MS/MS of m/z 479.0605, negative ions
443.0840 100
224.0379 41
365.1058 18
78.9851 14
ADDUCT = [M+Cl]-
NEUTRAL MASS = 444.0911
FORMULA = C22H21ClN2O4S
NEUTRAL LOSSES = ClH (hydrogen chloride) to 443.0840
GROUPS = amide, aniline nitrogen, sulfonamide, benzene ring, aryl chloride
NAME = N-(5-chloro-2-phenoxyphenyl)-2-[(methylsulfonyl)anilino]propanamide
SMILES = CC(C(=O)Nc1cc(Cl)ccc1Oc1ccccc1)N(c1ccccc1)S(C)(=O)=O
INSTRUMENT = Orbitrap ID-X
COLLISION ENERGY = 15% (normalized)
